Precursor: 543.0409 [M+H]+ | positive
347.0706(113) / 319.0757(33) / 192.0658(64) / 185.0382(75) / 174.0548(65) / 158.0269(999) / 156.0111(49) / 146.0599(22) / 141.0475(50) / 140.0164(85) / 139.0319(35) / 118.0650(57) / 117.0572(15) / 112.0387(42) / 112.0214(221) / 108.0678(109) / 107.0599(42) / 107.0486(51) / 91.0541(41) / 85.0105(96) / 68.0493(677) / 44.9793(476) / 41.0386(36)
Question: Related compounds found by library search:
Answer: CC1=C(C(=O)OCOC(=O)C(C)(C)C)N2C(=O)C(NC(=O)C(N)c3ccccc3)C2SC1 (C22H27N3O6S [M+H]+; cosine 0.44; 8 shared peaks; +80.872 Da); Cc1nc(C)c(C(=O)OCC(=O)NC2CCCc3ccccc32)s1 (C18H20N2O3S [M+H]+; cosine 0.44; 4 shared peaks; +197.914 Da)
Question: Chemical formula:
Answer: C18H18N6O8S3
Question: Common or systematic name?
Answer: Cefonicid
Question: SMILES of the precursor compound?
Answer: O=C(O)C1=C(CSc2nnnn2CS(=O)(=O)O)CSC2C(NC(=O)C(O)c3ccccc3)C(=O)N12
Question: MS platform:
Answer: Orbitrap ID-X, MSn scans merged into one pseudo-MS2
Question: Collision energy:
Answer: NCE 15/20/40/60 merged
